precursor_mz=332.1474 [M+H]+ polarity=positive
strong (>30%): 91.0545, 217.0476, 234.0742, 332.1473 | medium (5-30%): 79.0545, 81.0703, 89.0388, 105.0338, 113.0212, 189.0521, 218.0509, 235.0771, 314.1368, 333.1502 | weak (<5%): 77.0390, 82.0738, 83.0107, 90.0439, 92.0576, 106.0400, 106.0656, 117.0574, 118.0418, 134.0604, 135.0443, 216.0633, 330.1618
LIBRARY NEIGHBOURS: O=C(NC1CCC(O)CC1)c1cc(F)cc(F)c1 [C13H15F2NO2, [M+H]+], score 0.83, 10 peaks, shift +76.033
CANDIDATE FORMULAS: C16H20F3NO3 (+1.8 ppm), C14H22F5NS (+2.5 ppm), C19H19F2NO2 (+5.2 ppm), C10H23ClFN5O4 (-6.5 ppm), C14H20ClF2N5 (+7.8 ppm); 49 CHNOPSFCl formulas within 10 ppm
FORMULA: C16H20F3NO3
SMILES: O=C(NC1CCC(O)CC1)c1ccc(COCC(F)(F)F)cc1
INSTRUMENT: Bruker timsTOF Pro 2
COLLISION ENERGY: 20/40/60 eV combined
CCS: 184.2
